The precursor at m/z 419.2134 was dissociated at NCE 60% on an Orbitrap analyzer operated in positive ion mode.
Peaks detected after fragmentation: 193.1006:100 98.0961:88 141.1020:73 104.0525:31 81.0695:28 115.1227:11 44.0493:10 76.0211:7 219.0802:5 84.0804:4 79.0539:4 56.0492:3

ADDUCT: [M+H]+
FORMULA: C18H34N4O3S2
GROUPS: tertiary amine; sulfonamide; urea; thioether; piperidine
SMILES: CS(=O)(=O)NCC1CCCCN1C(=O)NCC1(N2CCSCC2)CCCC1
